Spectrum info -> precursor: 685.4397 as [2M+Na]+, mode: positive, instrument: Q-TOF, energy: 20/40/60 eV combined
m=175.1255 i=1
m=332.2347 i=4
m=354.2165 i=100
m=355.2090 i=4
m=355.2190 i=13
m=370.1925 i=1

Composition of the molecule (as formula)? C19H29N3O2. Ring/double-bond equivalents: 7. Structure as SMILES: C1(C(=O)N(CC)CC2CCN(c3ccccn3)CC2)CCCOC1.
